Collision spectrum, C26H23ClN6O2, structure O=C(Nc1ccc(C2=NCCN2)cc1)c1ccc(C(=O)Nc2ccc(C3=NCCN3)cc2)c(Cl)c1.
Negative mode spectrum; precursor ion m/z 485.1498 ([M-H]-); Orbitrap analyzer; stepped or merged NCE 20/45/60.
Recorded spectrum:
117.0457 (4, C7H5N2-), 184.0512 (28), 186.0670 (70, C10H8N3O-), 262.0986 (6, C16H12N3O-), 298.0745 (17, C16H13ClN3O-), 485.1479 (100, C26H22ClN6O2-)
